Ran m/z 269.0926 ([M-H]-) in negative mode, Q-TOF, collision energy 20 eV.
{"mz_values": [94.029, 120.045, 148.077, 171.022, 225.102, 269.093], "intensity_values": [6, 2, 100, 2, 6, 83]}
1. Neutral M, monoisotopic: 270.1004
2. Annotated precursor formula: C15H13N2O3-
3. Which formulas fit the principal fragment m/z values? 225.102 C14H13N2O-; 148.077 C9H10NO-; 94.029 C5H4NO-
4. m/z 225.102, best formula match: C14H13N2O-
5. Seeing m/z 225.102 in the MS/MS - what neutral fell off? CO2
6. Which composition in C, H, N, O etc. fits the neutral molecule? C15H14N2O3
7. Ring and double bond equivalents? 10
8. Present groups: amide, phenol, benzene ring, pyridine
9. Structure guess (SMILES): c1ccc(O)c(C(=O)N2CCCc3cccc(O)c32)n1
10. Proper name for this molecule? 1-(3-hydroxypyridine-2-carbonyl)-1,2,3,4-tetrahydroquinolin-8-ol
